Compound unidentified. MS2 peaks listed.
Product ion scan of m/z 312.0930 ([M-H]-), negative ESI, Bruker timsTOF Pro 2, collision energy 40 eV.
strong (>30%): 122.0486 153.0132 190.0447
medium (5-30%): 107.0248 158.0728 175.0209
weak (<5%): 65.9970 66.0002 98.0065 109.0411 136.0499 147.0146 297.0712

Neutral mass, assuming [M-H]-: 312.0930 + 1.0073 = 313.1003 Da.
Taking C15H15N5OS from the 47 candidates at 10 ppm (+1.7 ppm error, RDBE 11).
Fragment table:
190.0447 C9H8N3S-, loss of C6H6N2O
158.0728 C9H8N3-, loss of C6H6N2OS
153.0132 C6H5N2OS-, loss of C9H9N3
107.0248 C5H3N2O-, loss of C10H11N3S
Substructures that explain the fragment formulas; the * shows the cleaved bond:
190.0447 *Sc1nnc(-c2ccccc2)n1C
158.0728 *c1nnc(-c2ccccc2)n1C
153.0132 *SCc1nc(C)cc(O)n1
107.0248 *c1nc(C)cc(O)n1
The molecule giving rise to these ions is Cc1cc(O)nc(CSc2nnc(-c3ccccc3)n2C)n1 (C15H15N5OS).
